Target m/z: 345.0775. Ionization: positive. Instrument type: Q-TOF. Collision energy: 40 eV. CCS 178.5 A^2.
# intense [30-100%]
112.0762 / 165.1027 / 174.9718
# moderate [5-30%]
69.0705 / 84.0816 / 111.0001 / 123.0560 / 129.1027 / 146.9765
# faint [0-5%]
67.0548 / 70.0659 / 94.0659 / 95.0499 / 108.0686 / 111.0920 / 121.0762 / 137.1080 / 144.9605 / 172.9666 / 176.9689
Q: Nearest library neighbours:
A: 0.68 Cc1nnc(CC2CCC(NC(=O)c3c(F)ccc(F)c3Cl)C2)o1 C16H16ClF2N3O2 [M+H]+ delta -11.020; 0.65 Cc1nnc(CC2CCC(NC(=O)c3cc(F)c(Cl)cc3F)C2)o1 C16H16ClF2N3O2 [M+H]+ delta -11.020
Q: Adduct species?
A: [M+H]+
Q: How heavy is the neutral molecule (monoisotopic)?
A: 344.0694
Q: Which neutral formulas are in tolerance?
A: C16H13ClF4N2 (-0.3 ppm), C14H10ClFN8 (+0.4 ppm), C15H18Cl2N2O3 (+2.3 ppm); 116 CHNOPSFCl formulas within 10 ppm
Q: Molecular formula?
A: C15H18Cl2N2O3
Q: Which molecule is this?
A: 3-(2,5-dichlorophenoxy)-N-{[(2R)-6-oxopiperidin-2-yl]methyl}propanamide
Q: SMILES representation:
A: O=C(CCOc1cc(Cl)ccc1Cl)NCC1CCCC(=O)N1
